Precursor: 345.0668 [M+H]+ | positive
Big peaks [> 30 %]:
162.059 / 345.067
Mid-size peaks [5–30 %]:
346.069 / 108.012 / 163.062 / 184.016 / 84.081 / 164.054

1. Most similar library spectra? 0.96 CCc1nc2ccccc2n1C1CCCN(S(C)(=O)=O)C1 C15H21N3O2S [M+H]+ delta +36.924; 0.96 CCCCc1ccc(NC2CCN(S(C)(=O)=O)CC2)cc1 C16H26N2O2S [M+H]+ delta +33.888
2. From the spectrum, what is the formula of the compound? C10H15F3N4O2S2
3. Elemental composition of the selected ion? C10H16F3N4O2S2+
4. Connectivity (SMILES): CN(c1nc(C(F)(F)F)ns1)C1CCN(S(C)(=O)=O)CC1
5. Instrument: Bruker timsTOF Pro 2
6. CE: 20 eV
7. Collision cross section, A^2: 163.2
